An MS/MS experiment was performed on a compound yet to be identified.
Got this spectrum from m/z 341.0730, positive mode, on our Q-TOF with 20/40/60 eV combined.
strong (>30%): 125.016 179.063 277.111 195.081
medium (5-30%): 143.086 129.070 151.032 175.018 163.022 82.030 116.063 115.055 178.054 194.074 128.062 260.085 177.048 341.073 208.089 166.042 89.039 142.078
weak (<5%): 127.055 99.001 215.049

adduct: [M+H]+
precursor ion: C15H18ClN2O3S+
diagnostic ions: 125.016 = chlorobenzyl
formula: C15H17ClN2O3S
smiles: O=S(=O)(Cc1ccon1)N1CCCCC1c1cccc(Cl)c1
